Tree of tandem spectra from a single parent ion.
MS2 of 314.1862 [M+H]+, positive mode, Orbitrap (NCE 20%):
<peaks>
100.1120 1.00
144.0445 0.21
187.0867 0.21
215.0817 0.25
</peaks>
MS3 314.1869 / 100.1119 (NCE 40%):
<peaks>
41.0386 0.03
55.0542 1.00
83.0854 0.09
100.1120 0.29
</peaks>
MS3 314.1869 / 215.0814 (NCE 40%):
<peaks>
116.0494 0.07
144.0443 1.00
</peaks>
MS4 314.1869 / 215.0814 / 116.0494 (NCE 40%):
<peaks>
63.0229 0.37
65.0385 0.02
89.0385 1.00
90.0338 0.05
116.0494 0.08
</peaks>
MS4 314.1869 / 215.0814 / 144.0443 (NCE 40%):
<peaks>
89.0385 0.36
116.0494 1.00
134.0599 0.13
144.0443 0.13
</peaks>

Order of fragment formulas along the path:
C18H24N3O2+, minus C12H10N2O2 gives C6H14N+
C18H24N3O2+, minus C6H13N gives C12H11N2O2+, minus C4H5NO2 gives C8H6N+
C18H24N3O2+, minus C6H13N gives C12H11N2O2+, minus C3H5NO gives C9H6NO+
Candidate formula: C18H23N3O2. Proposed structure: CC(NC(=O)c1cc2ccccn2c1)C(=O)N1CCCCC1C.
